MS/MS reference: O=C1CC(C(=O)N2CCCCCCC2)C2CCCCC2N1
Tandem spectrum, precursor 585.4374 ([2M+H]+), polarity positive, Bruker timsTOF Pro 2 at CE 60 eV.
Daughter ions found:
[81.0700,4%]
[109.1016,6%]
[114.1279,96%]
[136.0756,7%]
[152.1072,20%]
[180.1021,41%]
[276.1960,12%]
[293.2228,100%]
CCS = 246.7
